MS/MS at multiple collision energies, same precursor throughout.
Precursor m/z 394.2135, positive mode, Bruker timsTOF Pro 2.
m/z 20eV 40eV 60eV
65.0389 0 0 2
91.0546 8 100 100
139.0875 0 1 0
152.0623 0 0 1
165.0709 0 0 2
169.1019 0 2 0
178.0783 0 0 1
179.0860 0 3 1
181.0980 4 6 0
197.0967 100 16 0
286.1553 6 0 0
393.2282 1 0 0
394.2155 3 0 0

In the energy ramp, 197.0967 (C14H13O+) starts as the base peak and 91.0546 (C7H7+) ends as it.
Adduct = [M+H]+
Fragments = 197.0967 C14H13O+; 91.0546 C7H7+
Formula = C23H27N3O3
Smiles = COc1ccccc1C(NC(=O)N1CCC2(CC1)CNC(=O)C2)c1ccccc1
